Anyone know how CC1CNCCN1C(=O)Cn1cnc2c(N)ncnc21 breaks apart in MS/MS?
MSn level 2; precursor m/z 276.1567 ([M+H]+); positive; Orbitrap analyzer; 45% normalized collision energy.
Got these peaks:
176.0563, 100 C7H6N5O+ | 148.0613, 89 C6H6N5+ | 166.0719, 58 | 101.1069, 35 C5H13N2+ | 99.0912, 27 C5H11N2+ | 113.1069, 22 C6H13N2+ | 58.0648, 15 C3H8N+ | 56.0492, 14 C3H6N+ | 70.0648, 13 C4H8N+ | 84.0804, 11 C5H10N+ | 98.0834, 10 C5H10N2+ | 276.1568, 7 C12H18N7O+ | 44.0493, 7 C2H6N+ | 136.0615, 5 C5H6N5+ | 82.0647, 5 C5H8N+ | 219.0987, 4 C9H11N6O+
